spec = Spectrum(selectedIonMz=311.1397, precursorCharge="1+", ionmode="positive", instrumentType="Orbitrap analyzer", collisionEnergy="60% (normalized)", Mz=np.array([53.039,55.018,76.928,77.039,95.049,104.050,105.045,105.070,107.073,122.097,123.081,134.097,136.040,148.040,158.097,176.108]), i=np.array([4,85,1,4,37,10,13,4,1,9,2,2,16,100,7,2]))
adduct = [M+H]+
formula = C18H18N2O3
smiles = Cc1cc(C)cc(NC(=O)CCn2c(=O)oc3ccccc32)c1
